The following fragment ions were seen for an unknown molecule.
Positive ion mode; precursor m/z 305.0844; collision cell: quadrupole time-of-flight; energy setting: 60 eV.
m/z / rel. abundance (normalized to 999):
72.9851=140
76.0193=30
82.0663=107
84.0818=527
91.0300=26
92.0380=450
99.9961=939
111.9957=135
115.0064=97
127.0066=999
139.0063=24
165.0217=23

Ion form [M+H]+; neutral M computed as 305.0844 - 1.0073 = 304.0771.
Of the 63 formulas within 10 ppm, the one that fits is C11H17ClN4O2S (+3.4 ppm, RDBE 5).
Given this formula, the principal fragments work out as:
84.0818 C5H10N+, loss of C6H8ClN3O2S; tetrahydropyridinium (piperidine type)
82.0663 C5H8N+, loss of C6H10ClN3O2S
The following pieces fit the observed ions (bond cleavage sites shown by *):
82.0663 *C1CCCN(*)C1
Verdict: CNC1CCCN(S(=O)(=O)c2cc(Cl)cnc2N)C1 (formula C11H17ClN4O2S).
